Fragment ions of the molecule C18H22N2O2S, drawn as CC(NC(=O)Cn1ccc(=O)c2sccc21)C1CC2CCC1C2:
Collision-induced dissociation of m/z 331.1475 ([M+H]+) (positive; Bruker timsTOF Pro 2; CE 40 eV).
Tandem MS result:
> 79.054 [4] C6H7+
> 81.070 [19] C6H9+
> 93.071 [5] C7H9+
> 123.118 [12] C9H15+
> 152.017 [100] C7H6NOS+
> 154.014 [5]
> 164.017 [5] C8H6NOS+
> 165.025 [8] C8H7NOS+
> 192.012 [12] C9H6NO2S+
> 209.039 [74]
> 211.035 [5]
> 331.148 [86] C18H23N2O2S+
Collision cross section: 183.5
